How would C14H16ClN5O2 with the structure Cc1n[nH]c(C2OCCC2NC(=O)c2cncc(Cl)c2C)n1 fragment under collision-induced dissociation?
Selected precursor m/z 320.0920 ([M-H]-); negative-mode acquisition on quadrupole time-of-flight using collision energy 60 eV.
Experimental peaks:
s (over 30%): 120.0568 [C6H6N3-], 96.0574 [C4H6N3-], 122.0718 [C6H8N3-], 110.0362 [C4H4N3O-]. m (5 to 30%): 82.0417 [C3H4N3-], 193.0171 [C9H6ClN2O-], 150.0678 [C7H8N3O-], 107.0355, 95.0500, 163.0608 [C7H7N4O-], 112.0501 [C4H6N3O-], 121.0532.
